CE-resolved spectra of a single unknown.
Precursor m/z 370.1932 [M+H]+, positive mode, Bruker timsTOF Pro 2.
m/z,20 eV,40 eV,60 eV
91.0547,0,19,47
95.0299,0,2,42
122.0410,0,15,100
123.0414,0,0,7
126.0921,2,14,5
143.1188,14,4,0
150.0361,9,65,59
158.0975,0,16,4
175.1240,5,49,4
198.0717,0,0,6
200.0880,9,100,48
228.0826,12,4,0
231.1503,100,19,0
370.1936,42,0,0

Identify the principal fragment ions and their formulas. 228.0826 C14H11FNO+, 200.0880 C13H11FN+, 150.0361 C8H5FNO+, 143.1188 C7H15N2O+, 126.0921 C7H12NO+, 122.0410 C7H5FN+, 95.0299 C6H4F+, 91.0547 C7H7+
What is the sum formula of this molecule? C21H24FN3O2
Structure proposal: c1(NC(=O)C(NC2CCN(C(=O)CC)C2)c2ccccc2)ccc(F)cc1
